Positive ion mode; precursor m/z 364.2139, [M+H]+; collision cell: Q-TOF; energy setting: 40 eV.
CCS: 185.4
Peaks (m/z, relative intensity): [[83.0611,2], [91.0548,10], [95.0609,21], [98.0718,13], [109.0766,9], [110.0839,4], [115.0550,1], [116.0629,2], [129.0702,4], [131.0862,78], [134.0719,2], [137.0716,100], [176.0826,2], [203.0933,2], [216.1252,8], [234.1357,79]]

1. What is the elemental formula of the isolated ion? C21H26N5O+
2. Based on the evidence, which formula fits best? C21H25N5O
3. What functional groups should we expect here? amide, benzene ring, imidazole, pyrazole
4. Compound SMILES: Cc1cnn(C2CCCc3ccccc32)c1NC(=O)CCc1cncn1C
